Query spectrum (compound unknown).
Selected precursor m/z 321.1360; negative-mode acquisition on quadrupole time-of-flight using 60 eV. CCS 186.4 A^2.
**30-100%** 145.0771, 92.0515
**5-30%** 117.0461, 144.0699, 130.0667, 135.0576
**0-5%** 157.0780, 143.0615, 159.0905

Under [M-H]-, neutral M equals 321.1360 + 1.0073 = 322.1433 Da.
Formula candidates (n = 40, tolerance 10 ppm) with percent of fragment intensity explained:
C18H18N4O2 +0.9 ppm, 100%
C15H19FN4O3 -2.6 ppm, 100%
C16H23N2O3P -4.2 ppm, 100%
The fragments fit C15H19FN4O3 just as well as C18H18N4O2, but the true formula is C18H18N4O2 (+0.9 ppm, RDBE 12).
Annotated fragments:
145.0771 C9H9N2-, loss of C9H8N2O2
144.0699 C9H8N2-, loss of C9H9N2O2
130.0667 C9H8N-, loss of C9H9N3O2
117.0461 C7H5N2-, loss of C11H12N2O2
92.0515 C6H6N-, loss of C12H11N3O2
Solution: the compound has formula C18H18N4O2 and SMILES Cc1cc2ncn(CC(=O)Nc3ccc(C(N)=O)cc3)c2cc1C.
